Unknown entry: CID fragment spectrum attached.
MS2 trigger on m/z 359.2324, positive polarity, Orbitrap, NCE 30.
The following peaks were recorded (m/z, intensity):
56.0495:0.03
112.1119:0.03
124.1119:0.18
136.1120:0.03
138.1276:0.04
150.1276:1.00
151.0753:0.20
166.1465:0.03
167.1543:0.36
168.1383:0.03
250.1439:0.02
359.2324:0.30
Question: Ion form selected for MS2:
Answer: [M+H]+
Question: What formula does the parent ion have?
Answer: C21H31N2O3+
Question: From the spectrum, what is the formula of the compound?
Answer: C21H30N2O3
Question: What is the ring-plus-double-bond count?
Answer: 8
Question: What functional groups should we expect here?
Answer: amide; methoxy; tertiary amine; benzene ring; pyrrolidine
Question: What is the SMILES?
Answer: COc1ccc(CCC(=O)N2CC(N3CC4CCCC4C3)C2)c(OC)c1
